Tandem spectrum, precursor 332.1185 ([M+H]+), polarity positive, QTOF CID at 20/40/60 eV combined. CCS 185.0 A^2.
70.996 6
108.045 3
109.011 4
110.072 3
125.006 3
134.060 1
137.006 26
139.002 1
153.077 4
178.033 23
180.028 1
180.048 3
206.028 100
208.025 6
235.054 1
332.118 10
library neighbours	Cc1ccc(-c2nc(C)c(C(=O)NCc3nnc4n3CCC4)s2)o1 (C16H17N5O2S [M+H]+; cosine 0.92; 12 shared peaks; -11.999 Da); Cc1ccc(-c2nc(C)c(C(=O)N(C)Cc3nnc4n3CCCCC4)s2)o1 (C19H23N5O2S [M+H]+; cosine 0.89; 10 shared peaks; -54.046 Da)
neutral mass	331.1103
formula	C15H17N5O2S
precursor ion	C15H18N5O2S+
fragments	206.028 C10H8NO2S+; 178.033 C9H8NOS+; 153.077 C6H9N4O+; 110.072 C5H8N3+
smiles	CCn1cnnc1CNC(=O)c1sc(-c2ccc(C)o2)nc1C
